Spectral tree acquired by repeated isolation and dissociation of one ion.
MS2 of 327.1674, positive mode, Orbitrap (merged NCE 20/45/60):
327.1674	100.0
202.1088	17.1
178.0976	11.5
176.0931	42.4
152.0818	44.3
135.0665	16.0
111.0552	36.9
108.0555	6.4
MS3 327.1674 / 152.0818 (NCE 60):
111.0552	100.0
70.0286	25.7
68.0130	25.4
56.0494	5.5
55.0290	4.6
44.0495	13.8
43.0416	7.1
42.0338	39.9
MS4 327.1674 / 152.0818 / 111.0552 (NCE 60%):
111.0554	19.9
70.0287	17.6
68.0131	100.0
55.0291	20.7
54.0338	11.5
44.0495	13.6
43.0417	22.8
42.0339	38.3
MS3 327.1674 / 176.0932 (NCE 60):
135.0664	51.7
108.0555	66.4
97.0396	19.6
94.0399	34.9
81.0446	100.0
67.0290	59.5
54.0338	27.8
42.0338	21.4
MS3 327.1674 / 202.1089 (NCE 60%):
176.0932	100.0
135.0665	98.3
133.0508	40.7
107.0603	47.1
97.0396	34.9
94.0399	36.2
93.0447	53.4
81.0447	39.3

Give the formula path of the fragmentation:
C15H19N8O+, minus C8H9N5 gives C7H10N3O+, minus C2H3N gives C5H7N2O+
C15H19N8O+, minus C7H9N3O gives C8H10N5+
C15H19N8O+, minus C5H7N3O gives C10H12N5+
Question: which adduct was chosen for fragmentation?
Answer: [M+H]+
Question: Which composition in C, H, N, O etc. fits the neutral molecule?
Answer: C15H18N8O
Question: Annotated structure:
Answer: c1cnc(N2CCN(c3cc(OC)ncn3)CC2)c2nnc(C)n12
Question: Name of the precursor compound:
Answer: 4-methoxy-6-(4-{3-methyl-[1,2,4]triazolo[4,3-a]pyrazin-8-yl}piperazin-1-yl)pyrimidine
